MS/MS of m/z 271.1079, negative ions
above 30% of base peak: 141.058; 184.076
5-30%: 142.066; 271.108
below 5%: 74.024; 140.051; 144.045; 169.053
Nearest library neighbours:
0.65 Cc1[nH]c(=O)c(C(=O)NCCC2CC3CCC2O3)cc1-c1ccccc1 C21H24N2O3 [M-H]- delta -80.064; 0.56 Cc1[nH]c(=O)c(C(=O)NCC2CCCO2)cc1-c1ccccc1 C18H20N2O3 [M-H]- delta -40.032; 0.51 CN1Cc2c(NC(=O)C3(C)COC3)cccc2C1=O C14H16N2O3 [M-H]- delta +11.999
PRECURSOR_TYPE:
[M-H]-
Molecular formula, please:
C15H16N2O3
Motif-indicating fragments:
74.024 = glycinate
Proposed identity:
L-ANAP
In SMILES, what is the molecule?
CC(=O)c1ccc2cc(NCC(N)C(=O)O)ccc2c1
MS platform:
Orbitrap ID-X, MSn scans merged into one pseudo-MS2
Which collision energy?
merged NCE 20/30/40/60
